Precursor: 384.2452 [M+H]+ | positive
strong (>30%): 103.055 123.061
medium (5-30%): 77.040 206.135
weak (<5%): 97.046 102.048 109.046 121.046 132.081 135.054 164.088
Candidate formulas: C23H30FN3O (+1.7 ppm), C26H29N3 (+4.6 ppm), C18H33N5O2S (+6.3 ppm); 34 CHNOPSFCl formulas within 10 ppm. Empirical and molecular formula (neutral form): C23H30FN3O. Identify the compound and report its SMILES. CN(C)C(=O)Cc1ccc(NC2CCN(CCc3ccc(F)cc3)CC2)cc1. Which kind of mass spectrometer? Bruker timsTOF Pro 2. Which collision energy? 60 eV. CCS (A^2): 194.6.
